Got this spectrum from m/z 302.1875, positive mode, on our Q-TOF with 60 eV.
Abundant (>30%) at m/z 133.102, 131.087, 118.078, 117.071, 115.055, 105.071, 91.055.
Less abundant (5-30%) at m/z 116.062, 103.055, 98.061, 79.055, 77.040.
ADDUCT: [M+H]+
FORMULA: C17H23N3O2
FRAGMENTS: 117.071 C9H9+, 105.071 C8H9+, 91.055 C7H7+
SMILES: Cc1cc(C)cc(C(C)NC(=O)NCc2c(C)noc2C)c1
